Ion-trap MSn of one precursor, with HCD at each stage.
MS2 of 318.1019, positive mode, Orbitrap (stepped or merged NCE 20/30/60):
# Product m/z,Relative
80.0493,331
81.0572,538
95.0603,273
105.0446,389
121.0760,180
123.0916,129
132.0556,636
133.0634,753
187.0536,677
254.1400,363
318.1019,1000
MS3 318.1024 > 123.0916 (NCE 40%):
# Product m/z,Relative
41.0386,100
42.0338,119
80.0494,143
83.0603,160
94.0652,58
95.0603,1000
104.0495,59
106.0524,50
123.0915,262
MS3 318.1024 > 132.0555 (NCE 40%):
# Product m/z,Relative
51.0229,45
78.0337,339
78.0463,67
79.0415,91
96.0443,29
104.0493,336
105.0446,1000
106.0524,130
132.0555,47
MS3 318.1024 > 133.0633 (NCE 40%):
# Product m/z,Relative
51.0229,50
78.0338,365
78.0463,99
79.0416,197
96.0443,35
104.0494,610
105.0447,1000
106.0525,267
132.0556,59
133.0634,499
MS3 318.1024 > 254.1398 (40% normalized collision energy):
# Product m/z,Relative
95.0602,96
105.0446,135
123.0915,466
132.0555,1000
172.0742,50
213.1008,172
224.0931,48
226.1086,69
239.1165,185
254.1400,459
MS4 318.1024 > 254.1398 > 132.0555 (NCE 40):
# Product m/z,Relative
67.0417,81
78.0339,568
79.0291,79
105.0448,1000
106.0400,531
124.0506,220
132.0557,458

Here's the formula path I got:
C14H16N5O2S+ -(C7H5N3O2S)-> C7H11N2+
C14H16N5O2S+ -(C7H10N2O2S)-> C7H6N3+
C14H16N5O2S+ -(C7H9N2O2S)-> C7H7N3+
1. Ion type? [M+H]+
2. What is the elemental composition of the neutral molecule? C14H15N5O2S
3. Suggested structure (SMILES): Cn1nc(C2CC2)cc1S(=O)(=O)Nc1cccc2[nH]ncc12
